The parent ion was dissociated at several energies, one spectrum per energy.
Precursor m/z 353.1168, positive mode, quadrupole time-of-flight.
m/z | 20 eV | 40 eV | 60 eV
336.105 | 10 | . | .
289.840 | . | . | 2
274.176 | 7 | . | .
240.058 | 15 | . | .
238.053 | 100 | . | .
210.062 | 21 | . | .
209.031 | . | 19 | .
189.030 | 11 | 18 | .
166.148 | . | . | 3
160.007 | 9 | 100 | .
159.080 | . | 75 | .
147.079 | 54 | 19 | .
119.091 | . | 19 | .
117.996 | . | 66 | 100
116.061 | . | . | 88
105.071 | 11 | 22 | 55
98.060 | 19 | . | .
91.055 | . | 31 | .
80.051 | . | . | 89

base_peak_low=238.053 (C11H12NO3S+); base_peak_high=117.996 (C3H4NO2S+)
adduct	[M+H]+
fragments	238.053 C11H12NO3S+; 160.007 C5H6NO3S+; 159.080 C11H11O+; 147.079 C10H11O+; 117.996 C3H4NO2S+; 116.061 C9H8+; 105.071 C8H9+; 98.060 C5H8NO+
formula	C16H20N2O5S
smiles	Cc1ccc(CC(CNS(=O)(=O)c2c(C)noc2C)C(=O)O)cc1
